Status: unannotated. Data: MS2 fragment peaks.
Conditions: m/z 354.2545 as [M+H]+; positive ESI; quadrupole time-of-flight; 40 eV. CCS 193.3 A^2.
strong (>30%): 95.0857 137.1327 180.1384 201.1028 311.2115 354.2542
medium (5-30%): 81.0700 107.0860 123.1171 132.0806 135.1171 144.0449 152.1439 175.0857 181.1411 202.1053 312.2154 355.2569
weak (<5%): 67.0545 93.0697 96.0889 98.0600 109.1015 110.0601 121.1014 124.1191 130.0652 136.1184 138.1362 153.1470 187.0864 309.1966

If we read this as [M+H]+, the neutral should be 354.2545 - 1.0073 = 353.2472 Da.
At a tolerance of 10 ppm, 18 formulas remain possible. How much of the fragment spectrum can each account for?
C22H31N3O +1.4 ppm, 84%
C19H32FN3O2 -1.8 ppm, 51%
C15H28FN9 +5.8 ppm, 62%
Fragment-based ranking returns C22H31N3O; error = +1.4 ppm, RDBE = 9.
Assign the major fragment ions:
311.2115 C20H27N2O+, loss of C2H5N
201.1028 C12H13N2O+, loss of C10H19N
180.1384 C11H18NO+, loss of C11H14N2
152.1439 C10H18N+, loss of C12H14N2O
137.1327 C10H17+, loss of C12H15N3O
135.1171 C10H15+, loss of C12H17N3O
123.1171 C9H15+, loss of C13H17N3O
95.0857 C7H11+, loss of C15H21N3O
81.0700 C6H9+, loss of C16H23N3O
Name: 3-(5-{1,3,3-trimethyl-6-azabicyclo[3.2.1]octane-6-carbonyl}-1H-indol-1-yl)propan-1-amine; Formula: C22H31N3O; SMILES: CC1(C)CC2CC(C)(CN2C(=O)c2ccc3c(ccn3CCCN)c2)C1
